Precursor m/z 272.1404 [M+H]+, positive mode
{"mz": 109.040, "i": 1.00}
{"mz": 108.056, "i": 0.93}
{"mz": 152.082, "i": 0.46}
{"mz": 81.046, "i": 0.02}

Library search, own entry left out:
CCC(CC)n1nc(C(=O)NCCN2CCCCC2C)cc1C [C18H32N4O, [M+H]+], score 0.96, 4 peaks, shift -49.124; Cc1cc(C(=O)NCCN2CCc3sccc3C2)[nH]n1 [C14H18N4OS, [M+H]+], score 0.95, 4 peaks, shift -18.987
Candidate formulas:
C15H17N3O2 (+3.9 ppm), C10H17F4N3O (+8.7 ppm), C8H14FN9O (+9.5 ppm); 19 CHNOPSFCl formulas within 10 ppm
Formula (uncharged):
C15H17N3O2
Proposed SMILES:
CC1c2ccccc2OCCN1C(=O)c1ccn(C)n1
Which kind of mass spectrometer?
Bruker timsTOF Pro 2
Collision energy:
40 eV
CCS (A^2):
160.1
